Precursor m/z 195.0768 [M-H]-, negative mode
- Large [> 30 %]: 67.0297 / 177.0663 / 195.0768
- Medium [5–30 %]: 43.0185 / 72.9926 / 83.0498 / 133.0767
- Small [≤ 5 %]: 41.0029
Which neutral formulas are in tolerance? C7H14F2N2S (-2.5 ppm), C9H12N2O3 (-3.7 ppm)
Based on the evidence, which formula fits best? C9H12N2O3
Can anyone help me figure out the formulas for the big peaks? 177.0663 C9H9N2O2-, 72.9926 C2HO3-, 67.0297 C3H3N2-
Notes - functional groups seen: carboxylic acid, imidazole
Please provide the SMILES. O=C(O)C1CCC(Cn2ccnc2)O1
Instrument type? Orbitrap ID-X
Which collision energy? merged NCE 20/30/60
